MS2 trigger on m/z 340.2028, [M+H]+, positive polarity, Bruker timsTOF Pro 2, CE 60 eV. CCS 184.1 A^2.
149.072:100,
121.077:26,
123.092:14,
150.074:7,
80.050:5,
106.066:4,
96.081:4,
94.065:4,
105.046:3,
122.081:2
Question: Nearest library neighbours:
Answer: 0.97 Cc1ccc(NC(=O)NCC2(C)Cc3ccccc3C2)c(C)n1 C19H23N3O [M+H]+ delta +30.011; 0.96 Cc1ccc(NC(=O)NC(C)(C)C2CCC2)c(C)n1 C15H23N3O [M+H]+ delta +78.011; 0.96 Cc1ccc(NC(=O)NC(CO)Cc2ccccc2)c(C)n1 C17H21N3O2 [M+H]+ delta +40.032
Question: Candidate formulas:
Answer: C18H30NO3P (-2.4 ppm), C20H25N3O2 (+2.5 ppm), C19H30ClNO2 (-2.9 ppm), C15H31FNO4P (-5.7 ppm), C25H25N (-9.4 ppm); 29 CHNOPSFCl formulas within 10 ppm
Question: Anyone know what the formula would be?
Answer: C20H25N3O2
Question: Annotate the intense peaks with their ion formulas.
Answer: 149.072 C8H9N2O+, 123.092 C7H11N2+, 121.077 C7H9N2+
Question: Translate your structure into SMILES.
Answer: c1cc(NC(=O)NCC2CCCOC2c2ccccc2)c(C)nc1C
